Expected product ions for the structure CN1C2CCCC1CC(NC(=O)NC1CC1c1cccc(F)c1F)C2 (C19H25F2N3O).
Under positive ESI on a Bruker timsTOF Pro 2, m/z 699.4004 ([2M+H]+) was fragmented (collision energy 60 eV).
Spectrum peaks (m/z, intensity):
138.1284	140	C9H16N+
181.1338	202	C10H17N2O+
319.1611	24	C18H21F2N2O+
350.2036	999	C19H26F2N3O+
